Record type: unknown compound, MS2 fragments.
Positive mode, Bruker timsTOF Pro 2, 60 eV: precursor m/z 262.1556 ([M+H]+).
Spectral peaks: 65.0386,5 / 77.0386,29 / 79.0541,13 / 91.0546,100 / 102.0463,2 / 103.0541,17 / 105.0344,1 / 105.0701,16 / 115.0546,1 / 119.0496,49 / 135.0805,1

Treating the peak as [M+H]+ leaves a neutral of 262.1556 - 1.0073 = 261.1483 Da.
There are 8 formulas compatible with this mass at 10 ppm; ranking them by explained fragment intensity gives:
C14H19N3O2 +2.3 ppm, 100%
C7H16FN9O +8.2 ppm, 100%
C7H19N9S -0.3 ppm, 85%
C9H20ClN7 +5.6 ppm, 30%
C11H20FN3O3 -2.1 ppm, 9%
Rather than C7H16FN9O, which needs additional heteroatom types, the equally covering C14H19N3O2 is selected (+2.3 ppm, RDBE 7).
What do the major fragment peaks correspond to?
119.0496 C8H7O+, loss of C6H13N3O
105.0701 C8H9+, loss of C6H11N3O2
103.0541 C8H7+, loss of C6H13N3O2
91.0546 C7H7+, loss of C7H13N3O2; benzyl/tropylium
79.0541 C6H7+, loss of C8H13N3O2
77.0386 C6H5+, loss of C8H15N3O2; phenyl
Proposed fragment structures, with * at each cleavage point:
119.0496 *c1ccc(COC)cc1
105.0701 *Cc1ccc(C*)cc1
103.0541 *Cc1ccc(C*)cc1
79.0541 *c1ccc(*)cc1
Candidate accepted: COCc1ccc(CNc2nnc(C(C)C)o2)cc1, C14H19N3O2.
